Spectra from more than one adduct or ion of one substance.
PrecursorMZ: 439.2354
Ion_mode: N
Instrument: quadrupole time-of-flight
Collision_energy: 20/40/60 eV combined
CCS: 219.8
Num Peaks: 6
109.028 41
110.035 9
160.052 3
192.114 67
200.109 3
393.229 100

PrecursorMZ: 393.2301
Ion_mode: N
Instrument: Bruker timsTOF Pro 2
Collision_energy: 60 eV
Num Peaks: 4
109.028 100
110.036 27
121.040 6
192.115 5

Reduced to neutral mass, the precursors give 394.2372 from 439.2354 as [M+HCOO]-; 394.2374 from 393.2301 as [M-H]-.
- What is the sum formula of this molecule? C23H30N4O2
- Major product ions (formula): from the [M+HCOO]- precursor, 393.229 C23H29N4O2-; 192.114 C10H14N3O-; 160.052 C8H6N3O-; 110.035 C4H4N3O-
- Give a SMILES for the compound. N(Cc1ccccc1)C(=O)C1CCN(c2cncc(OCC3CCCC3)n2)CC1
